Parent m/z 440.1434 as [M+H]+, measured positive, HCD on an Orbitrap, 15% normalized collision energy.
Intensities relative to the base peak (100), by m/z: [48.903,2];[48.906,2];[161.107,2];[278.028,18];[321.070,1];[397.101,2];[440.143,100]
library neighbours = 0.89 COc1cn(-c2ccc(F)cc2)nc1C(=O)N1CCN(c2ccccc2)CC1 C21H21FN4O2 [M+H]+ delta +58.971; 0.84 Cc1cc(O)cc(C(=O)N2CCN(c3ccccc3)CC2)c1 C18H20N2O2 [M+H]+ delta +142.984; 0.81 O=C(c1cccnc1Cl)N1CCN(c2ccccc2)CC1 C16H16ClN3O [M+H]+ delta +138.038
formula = C23H22FN3O3S
fragments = 278.028 C13H9FNO3S+
smiles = O=C(c1cccc(NS(=O)(=O)c2cccc(F)c2)c1)N1CCN(c2ccccc2)CC1
